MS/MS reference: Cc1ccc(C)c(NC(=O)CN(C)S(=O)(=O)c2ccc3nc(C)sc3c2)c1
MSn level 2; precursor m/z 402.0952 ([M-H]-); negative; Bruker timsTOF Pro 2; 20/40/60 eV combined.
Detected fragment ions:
148.023: 77.1 <C8H6NS->, 164.018: 4.0, 177.049: 12.3, 211.985: 77.7 <C8H6NO2S2->, 217.044: 4.4, 241.011: 26.4 <C9H9N2O2S2->, 267.096: 5.4, 281.005: 3.7 <C11H9N2O3S2->, 338.134: 4.1, 402.094: 100.0 <C19H20N3O3S2->
